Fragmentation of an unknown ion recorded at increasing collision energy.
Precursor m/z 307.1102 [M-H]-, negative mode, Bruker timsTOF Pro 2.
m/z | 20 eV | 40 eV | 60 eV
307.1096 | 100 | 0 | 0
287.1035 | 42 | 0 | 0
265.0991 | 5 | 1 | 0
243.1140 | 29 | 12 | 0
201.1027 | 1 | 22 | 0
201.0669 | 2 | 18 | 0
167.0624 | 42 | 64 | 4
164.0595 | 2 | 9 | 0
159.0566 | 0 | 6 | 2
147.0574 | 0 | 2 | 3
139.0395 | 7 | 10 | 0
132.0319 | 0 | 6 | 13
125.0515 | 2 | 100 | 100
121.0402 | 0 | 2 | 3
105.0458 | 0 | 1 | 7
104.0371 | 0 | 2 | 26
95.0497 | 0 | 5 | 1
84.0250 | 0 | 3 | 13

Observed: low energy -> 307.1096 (C15H16FN2O4-) base peak; high energy -> 125.0515 (C6H6FN2-) base peak.
- Molecular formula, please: C15H17FN2O4
- Canonical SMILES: CC(=O)Nc1ccc(F)c(NC(=O)C2CCC(C(=O)O)C2)c1
- What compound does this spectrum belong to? rac-(1R,3S)-3-[(5-acetamido-2-fluorophenyl)carbamoyl]cyclopentane-1-carboxylic acid
